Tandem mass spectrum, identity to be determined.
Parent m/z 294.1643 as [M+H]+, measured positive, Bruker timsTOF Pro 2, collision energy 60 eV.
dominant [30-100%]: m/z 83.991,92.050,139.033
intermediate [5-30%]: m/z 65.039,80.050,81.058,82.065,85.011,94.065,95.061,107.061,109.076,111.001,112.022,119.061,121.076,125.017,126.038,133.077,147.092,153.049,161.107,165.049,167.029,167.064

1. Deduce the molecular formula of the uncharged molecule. C15H23N3OS
2. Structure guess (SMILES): CC(C)c1cnc(SCC(=O)N(C)C2CC2)n1C1CC1
